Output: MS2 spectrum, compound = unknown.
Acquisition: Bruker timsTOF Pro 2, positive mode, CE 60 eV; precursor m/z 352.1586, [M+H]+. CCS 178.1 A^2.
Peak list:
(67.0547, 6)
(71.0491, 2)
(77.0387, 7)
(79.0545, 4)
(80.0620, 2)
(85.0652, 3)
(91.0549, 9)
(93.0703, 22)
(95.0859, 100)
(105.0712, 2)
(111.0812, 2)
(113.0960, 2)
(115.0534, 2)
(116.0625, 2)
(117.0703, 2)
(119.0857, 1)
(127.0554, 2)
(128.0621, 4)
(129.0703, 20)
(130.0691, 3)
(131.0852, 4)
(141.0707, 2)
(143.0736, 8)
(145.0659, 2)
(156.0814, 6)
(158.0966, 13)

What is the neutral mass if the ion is [M+H]+? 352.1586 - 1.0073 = 351.1513 Da.
Elemental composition C18H25NO4S (+2.5 ppm, RDBE 7), picked from 54 formulas within 10 ppm.
My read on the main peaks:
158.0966 C11H12N+, loss of C7H14O4S
143.0736 C10H9N+, loss of C8H17O4S
129.0703 C10H9+, loss of C8H17NO4S
95.0859 C7H11+, loss of C11H15NO4S
93.0703 C7H9+, loss of C11H17NO4S
91.0549 C7H7+, loss of C11H19NO4S; benzyl/tropylium
77.0387 C6H5+, loss of C12H21NO4S; phenyl
Candidate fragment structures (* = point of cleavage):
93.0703 *Cc1ccccc1*
91.0549 *Cc1ccccc1*
77.0387 *c1ccccc1*
The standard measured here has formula C18H25NO4S and structure O=S(=O)(CCC1CCCCO1)N1CCC2(C1)OCc1ccccc12.
Note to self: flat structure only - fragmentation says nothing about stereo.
